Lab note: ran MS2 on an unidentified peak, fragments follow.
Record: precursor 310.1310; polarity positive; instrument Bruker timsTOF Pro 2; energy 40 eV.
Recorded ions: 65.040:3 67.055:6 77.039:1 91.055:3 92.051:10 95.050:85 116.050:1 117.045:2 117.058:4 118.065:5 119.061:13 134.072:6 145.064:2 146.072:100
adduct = [M+H]+
neutral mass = 309.1226
fragments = 146.072 C8H8N3+, 119.061 C7H7N2+, 95.050 C6H7O+
formula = C16H15N5O2
rdbe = 12
smiles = Cc1cnc2c(cnn2Cc2nc(C(C)c3ccco3)no2)c1
name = 3-[1-(furan-2-yl)ethyl]-5-({5-methyl-1H-pyrazolo[3,4-b]pyridin-1-yl}methyl)-1,2,4-oxadiazole
